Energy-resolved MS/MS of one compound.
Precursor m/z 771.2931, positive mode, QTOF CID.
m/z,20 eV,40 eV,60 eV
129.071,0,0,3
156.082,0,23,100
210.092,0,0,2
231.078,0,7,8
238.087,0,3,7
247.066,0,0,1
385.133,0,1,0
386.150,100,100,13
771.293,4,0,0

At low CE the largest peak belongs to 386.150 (C23H20N3O3+); by high CE, 156.082 (C11H10N+) is largest.
ADDUCT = [2M+H]+
FRAGMENTS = 386.150 C23H20N3O3+; 156.082 C11H10N+
FORMULA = C23H19N3O3
SMILES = O=C1CN(C(=O)C2CC(=O)N(c3cccc4ccccc34)C2)c2ccccc2N1
NAME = 4-[1-(naphthalen-1-yl)-5-oxopyrrolidine-3-carbonyl]-1,2,3,4-tetrahydroquinoxalin-2-one
